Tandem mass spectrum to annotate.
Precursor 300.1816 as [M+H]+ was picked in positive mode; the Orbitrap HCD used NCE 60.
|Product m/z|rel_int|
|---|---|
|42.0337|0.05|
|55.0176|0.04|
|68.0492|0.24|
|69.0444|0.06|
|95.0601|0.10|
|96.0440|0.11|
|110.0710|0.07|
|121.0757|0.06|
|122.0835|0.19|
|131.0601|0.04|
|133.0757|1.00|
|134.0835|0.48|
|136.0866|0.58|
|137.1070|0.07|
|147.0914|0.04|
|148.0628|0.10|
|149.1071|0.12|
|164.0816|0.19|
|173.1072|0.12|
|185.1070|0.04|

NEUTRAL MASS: 299.1746
PRECURSOR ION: C16H22N5O+
FRAGMENTS: 173.1072 C11H13N2+; 164.0816 C8H10N3O+; 149.1071 C9H13N2+; 136.0866 C7H10N3+; 134.0835 C8H10N2+; 133.0757 C8H9N2+; 122.0835 C7H10N2+; 68.0492 C4H6N+
FORMULA: C16H21N5O
RDBE: 9
GROUPS: amide, aniline nitrogen, benzene ring
SMILES: Cc1nc2n(n1)CC(C(=O)Nc1ccccc1N(C)C)CC2
